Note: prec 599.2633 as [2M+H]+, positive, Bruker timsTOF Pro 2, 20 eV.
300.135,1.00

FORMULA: C16H17N3O3
FRAGMENTS: 300.135 C16H18N3O3+
SMILES: NC(=O)COc1cccc(NC(=O)c2cc[nH]c2C2CC2)c1
